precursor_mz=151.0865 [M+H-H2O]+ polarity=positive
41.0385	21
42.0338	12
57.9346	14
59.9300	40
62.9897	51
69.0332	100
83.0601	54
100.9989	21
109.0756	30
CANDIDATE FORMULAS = C8H12N2O2 (-0.5 ppm)
FORMULA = C8H12N2O2
FRAGMENTS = 109.0756 C6H9N2+, 83.0601 C4H7N2+, 69.0332 C4H5O+
RDBE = 4
SMILES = Cc1ccn(CC(C)C(=O)O)n1
NAME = 2-Methyl-3-(3-methyl-pyrazol-1-yl)-propionic acid
INSTRUMENT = Orbitrap ID-X
COLLISION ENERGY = NCE 60
